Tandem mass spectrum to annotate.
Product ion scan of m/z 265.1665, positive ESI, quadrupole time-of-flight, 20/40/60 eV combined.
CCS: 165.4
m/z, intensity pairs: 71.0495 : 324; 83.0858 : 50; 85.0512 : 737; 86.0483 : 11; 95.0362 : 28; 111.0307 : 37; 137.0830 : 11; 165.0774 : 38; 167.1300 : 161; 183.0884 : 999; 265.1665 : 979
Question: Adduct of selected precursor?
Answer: [M+H]+
Question: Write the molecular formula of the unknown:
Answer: C13H20N4O2
Question: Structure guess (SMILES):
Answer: O=C(Nc1ncn(C2CCCCC2)n1)C1CCCO1
